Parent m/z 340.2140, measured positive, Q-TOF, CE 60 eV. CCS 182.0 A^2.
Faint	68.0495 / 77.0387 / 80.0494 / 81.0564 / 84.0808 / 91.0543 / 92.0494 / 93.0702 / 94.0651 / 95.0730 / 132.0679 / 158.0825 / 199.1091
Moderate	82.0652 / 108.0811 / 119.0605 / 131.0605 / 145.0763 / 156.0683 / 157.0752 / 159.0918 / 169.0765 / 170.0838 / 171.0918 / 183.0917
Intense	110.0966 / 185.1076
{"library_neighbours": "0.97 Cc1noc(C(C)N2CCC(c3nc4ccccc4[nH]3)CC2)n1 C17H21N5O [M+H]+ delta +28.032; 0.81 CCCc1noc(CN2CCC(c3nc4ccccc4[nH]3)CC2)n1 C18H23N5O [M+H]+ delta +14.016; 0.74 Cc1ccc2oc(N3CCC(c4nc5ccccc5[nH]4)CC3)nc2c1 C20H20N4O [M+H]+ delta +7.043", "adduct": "[M+H]+", "neutral_mass": "339.2059", "formula": "C19H25N5O", "smiles": "CC(C)c1noc(C(C)N2CCC(c3nc4ccccc4[nH]3)CC2)n1"}
